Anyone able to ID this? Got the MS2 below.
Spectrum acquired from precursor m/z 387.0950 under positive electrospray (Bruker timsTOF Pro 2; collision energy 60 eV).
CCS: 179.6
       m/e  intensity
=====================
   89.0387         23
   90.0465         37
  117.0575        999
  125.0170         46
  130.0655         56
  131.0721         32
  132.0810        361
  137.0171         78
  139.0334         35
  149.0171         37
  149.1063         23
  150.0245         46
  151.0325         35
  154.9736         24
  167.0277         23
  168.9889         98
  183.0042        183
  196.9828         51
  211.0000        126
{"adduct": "[M+H]+", "formula": "C18H18N4O2S2", "smiles": "O=C(CSCc1cc(=O)n2ccsc2n1)NCC1(c2ccccn2)CC1"}
